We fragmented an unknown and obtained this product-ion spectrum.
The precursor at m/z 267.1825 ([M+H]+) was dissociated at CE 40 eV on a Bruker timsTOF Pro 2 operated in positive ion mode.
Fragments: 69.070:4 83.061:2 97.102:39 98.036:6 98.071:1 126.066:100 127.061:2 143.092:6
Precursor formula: C13H23N4O2+
m/z 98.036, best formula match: C3H4N3O+
Formula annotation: C13H22N4O2
Elucidated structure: C1CCCCC(C(=O)NCCCc2nc(=O)[nH][nH]2)C1
Chemical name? N-[3-(5-oxo-2,5-dihydro-1H-1,2,4-triazol-3-yl)propyl]cycloheptanecarboxamide
